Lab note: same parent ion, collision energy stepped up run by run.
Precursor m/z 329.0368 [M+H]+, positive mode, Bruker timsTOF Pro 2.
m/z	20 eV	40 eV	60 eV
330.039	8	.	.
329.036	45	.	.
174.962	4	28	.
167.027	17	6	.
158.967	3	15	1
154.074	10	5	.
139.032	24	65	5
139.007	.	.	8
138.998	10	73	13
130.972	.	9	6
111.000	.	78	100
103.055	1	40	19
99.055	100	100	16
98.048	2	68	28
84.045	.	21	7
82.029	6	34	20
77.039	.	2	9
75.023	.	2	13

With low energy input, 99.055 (C4H7N2O+) is the prominent product ion; with high energy input, 111.000 (C6H4Cl+) is.
FRAGMENTS: 174.962 C6H4ClO2S+, 158.967 C6H4ClOS+, 111.000 C6H4Cl+, 99.055 C4H7N2O+, 98.048 C4H6N2O+, 84.045 C4H6NO+, 82.029 C4H4NO+, 75.023 C6H3+
FORMULA: C13H13ClN2O4S
SMILES: C(C)(C(=O)Nc1cc(C)no1)S(=O)(=O)c1ccccc1Cl
